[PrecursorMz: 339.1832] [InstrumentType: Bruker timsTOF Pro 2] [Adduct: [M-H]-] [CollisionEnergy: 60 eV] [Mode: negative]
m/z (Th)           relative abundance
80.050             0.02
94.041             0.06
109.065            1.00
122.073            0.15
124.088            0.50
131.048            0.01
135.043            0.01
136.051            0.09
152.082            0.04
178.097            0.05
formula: C19H24N4O2
precursor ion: C19H23N4O2-
fragments: 178.097 C9H12N3O-, 152.082 C7H10N3O-, 136.051 C6H6N3O-, 124.088 C6H10N3-, 122.073 C6H8N3-, 94.041 C4H4N3-
rdbe: 10
groups: amide; lactam; benzene ring; pyrazole
smiles: CCc1cc(NC(=O)C2CCC(=O)N2Cc2ccc(C)cc2)n(C)n1
